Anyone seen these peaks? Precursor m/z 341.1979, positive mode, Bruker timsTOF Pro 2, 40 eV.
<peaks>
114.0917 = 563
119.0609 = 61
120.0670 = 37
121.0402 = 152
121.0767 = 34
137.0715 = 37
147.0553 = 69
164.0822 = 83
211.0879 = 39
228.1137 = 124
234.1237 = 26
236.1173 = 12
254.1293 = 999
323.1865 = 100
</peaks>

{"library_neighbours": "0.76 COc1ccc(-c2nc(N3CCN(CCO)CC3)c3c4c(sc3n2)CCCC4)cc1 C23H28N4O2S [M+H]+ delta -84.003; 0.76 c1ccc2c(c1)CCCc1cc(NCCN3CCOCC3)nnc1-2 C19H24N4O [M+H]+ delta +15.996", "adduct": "[M+H]+", "candidate_formulas": "C10H26FN8O2P (+1.7 ppm), C19H24N4O2 (+2.1 ppm), C9H25FN10OS (-3.3 ppm), C19H32OS2 (+3.4 ppm), C19H29FO2S (+10.0 ppm); 39 CHNOPSFCl formulas within 10 ppm", "formula": "C19H24N4O2", "fragments": "323.1865 C19H23N4O+; 254.1293 C15H16N3O+; 228.1137 C13H14N3O+; 164.0822 C8H10N3O+; 147.0553 C8H7N2O+; 121.0402 C6H5N2O+; 119.0609 C7H7N2+; 114.0917 C6H12NO+", "rdbe": "10", "name": "N-(4-methylphenyl)-6-{[2-(2-methylpropanamido)ethyl]amino}pyridine-3-carboxamide", "smiles": "Cc1ccc(NC(=O)c2ccc(NCCNC(=O)C(C)C)nc2)cc1"}
